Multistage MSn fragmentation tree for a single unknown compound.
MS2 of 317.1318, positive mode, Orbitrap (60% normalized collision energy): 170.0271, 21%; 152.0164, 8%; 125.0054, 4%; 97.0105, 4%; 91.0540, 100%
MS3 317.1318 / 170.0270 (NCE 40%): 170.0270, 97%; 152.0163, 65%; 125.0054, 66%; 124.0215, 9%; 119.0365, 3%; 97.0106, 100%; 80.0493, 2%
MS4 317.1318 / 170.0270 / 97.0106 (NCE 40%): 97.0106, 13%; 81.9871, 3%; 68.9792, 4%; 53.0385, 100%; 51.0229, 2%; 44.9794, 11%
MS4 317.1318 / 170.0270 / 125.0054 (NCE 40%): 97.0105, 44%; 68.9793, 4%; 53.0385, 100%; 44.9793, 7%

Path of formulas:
C17H21N2O2S+, minus C10H13N gives C7H8NO2S+, minus CH3NO gives C6H5OS+
Adduct: [M+H]+. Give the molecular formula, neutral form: C17H20N2O2S. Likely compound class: Thienopyridines. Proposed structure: CCOC(=O)c1c(N)sc2c1CCN(Cc1ccccc1)C2. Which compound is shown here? Tinoridine.
